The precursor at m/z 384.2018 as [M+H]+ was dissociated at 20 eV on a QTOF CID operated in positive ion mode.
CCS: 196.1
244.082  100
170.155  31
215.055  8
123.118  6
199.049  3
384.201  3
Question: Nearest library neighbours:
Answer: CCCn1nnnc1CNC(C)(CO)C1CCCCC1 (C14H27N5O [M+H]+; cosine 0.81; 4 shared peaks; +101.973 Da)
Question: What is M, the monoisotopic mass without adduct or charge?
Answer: 383.1933
Question: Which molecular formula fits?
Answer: C18H24F3N5O
Question: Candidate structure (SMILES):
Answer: CC(CO)(NCc1nnnn1-c1ccc(C(F)(F)F)cc1)C1CCCCC1
